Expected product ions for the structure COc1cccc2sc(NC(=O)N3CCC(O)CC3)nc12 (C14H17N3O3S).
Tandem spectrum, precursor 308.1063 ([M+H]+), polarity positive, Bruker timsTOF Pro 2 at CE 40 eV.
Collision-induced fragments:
 m/z (Th) intensity
   84.081        39
  102.092         4
  128.071        16
  166.020         5
  181.044        11
  192.000        54
  207.023       100
CCS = 173.2
